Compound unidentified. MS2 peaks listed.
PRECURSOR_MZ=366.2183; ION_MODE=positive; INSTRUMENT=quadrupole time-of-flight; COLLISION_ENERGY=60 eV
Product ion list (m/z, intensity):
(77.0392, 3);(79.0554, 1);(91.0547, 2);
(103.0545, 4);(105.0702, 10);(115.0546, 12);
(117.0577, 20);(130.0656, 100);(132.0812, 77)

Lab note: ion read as [M+H]+, so M = 366.2183 - 1.0073 = 365.2110 Da.
formula_candidates=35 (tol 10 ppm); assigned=C22H27N3O2; error=+1.9 ppm; rdbe=11
Observed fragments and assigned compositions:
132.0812 C9H10N+, loss of C13H18N2O2
130.0656 C9H8N+, loss of C13H20N2O2
117.0577 C8H7N+, loss of C14H21N2O2
115.0546 C9H7+, loss of C13H21N3O2
105.0702 C8H9+, loss of C14H19N3O2
Give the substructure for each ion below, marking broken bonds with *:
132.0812 *C1Cc2ccccc2CN1
130.0656 *C1Cc2ccccc2CN1
117.0577 *Cc1ccccc1CN*
105.0702 *Cc1ccccc1C*
Solution: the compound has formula C22H27N3O2 and SMILES Cc1ccc(NC(=O)C2Cc3ccccc3CN2)cc1NC(=O)C(C)(C)C.
